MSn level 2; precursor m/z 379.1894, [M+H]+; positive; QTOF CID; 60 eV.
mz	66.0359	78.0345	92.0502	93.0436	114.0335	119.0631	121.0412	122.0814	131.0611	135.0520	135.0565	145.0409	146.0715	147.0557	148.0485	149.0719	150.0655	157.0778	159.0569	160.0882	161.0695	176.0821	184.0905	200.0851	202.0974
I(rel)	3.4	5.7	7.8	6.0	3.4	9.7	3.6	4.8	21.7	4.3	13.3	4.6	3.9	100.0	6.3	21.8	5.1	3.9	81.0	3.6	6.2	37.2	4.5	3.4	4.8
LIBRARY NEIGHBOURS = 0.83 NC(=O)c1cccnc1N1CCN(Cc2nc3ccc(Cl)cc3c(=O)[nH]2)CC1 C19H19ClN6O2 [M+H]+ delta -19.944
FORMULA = C20H22N6O2
FRAGMENTS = 176.0821 C9H10N3O+, 159.0569 C9H7N2O+, 149.0719 C8H9N2O+, 147.0557 C8H7N2O+, 131.0611 C8H7N2+
SMILES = Cn1c(CN2CCN(c3ncccc3C(N)=O)CC2)nc2ccccc2c1=O
